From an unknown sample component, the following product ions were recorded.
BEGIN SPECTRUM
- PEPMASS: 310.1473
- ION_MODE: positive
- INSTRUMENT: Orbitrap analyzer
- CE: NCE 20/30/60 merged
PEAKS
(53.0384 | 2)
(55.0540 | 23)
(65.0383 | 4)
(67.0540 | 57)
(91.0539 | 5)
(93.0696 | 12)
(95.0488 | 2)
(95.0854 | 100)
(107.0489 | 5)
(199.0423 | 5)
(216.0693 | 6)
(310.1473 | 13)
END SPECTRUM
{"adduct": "[M+H]+", "neutral_mass": "309.1399", "precursor_ion": "C16H24NO3S+", "formula": "C16H23NO3S", "rdbe": "6", "smiles": "O=S(=O)(CCO)c1ccc(CNC2CCC23CCC3)cc1"}
